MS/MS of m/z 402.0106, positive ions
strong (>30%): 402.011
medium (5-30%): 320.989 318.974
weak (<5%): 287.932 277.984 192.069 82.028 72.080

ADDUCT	[M+H]+
FORMULA	C14H13FIN3O2
SMILES	CNc1cc(=O)n(C2CC2)c(=O)n1-c1ccc(I)cc1F
INSTRUMENT	Orbitrap ID-X
COLLISION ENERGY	20% (normalized)
